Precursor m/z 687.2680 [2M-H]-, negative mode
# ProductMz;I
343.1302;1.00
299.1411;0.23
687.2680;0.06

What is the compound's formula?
C18H20N2O5
What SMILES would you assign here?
CCC(C)(C)NC(=O)c1ccc(NC(=O)c2ccc(C(=O)O)o2)cc1
MS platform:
Bruker timsTOF Pro 2
Collision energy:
20 eV
Collision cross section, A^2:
276.4
